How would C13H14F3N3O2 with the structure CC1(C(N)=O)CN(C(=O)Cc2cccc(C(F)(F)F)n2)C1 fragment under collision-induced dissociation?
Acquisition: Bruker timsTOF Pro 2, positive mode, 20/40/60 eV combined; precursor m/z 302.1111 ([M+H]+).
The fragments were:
**Major (> 30 %)** 115.087,160.038,188.032,302.113
**Moderate (5–30 %)** 86.060,110.040,113.020,133.027,140.031
**Minor (≤ 5 %)** 178.048
CCS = 164.5
